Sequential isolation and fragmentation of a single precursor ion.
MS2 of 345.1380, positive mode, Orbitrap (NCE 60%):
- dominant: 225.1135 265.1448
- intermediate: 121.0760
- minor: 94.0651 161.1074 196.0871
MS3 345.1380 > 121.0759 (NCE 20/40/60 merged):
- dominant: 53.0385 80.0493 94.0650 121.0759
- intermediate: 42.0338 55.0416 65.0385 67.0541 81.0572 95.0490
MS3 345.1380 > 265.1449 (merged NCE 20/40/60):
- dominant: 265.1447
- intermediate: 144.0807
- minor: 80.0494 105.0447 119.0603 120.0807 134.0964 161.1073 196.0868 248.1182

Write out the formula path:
C17H21N4O2S+ -(C10H12N2O2S)-> C7H9N2+
C17H21N4O2S+ -(CH4O2S)-> C16H17N4+
{"adduct": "[M+H]+", "formula": "C17H20N4O2S", "smiles": "CS(=O)(=O)C1CCN(c2nc(-c3cccnc3)nc3c2CCC3)C1"}
